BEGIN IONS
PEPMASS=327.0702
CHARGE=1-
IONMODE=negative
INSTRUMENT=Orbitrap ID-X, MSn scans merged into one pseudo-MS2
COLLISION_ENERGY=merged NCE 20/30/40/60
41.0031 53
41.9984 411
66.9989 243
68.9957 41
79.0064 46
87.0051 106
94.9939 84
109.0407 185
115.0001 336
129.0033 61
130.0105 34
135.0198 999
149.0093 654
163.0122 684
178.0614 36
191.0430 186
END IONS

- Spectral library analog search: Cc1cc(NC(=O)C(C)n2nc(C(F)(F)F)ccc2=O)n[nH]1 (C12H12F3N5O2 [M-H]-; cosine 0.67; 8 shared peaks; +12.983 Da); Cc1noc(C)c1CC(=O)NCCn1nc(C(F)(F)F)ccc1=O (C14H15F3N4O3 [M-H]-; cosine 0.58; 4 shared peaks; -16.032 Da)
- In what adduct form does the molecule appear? [M-H]-
- Neutral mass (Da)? 328.0783
- Which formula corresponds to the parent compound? C13H11F3N4O3
- Top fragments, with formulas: 163.0122 C5H2F3N2O-, 135.0198 C6H3N2O2-, 41.9984 CNO-
- Structural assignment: CC(C(=O)Nc1ncccc1O)n1nc(C(F)(F)F)ccc1=O
